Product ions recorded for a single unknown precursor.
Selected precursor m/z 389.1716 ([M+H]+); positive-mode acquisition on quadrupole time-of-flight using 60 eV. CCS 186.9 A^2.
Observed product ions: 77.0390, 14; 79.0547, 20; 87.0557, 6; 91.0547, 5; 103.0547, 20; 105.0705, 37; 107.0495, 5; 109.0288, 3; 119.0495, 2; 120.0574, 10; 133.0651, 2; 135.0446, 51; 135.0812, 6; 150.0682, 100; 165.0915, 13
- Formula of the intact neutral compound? C20H24N2O6
- 2D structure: COc1ccc(OC)c(C(C)NC(=O)NCCOc2ccc3c(c2)OCO3)c1
